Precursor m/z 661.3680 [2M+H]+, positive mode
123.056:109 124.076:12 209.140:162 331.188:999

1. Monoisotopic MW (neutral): 330.1804
2. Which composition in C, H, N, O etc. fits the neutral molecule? C16H22N6O2
3. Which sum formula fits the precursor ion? C32H45N12O4+
4. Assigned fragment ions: 331.188 C16H23N6O2+; 209.140 C10H17N4O+; 123.056 C6H7N2O+
5. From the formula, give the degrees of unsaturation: 9
6. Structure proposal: Cn1c(C2C(C3CC3)CCN2C(=O)CCc2c[nH]cn2)n[nH]c1=O
7. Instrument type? Bruker timsTOF Pro 2
8. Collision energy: 40 eV
9. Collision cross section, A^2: 245.1
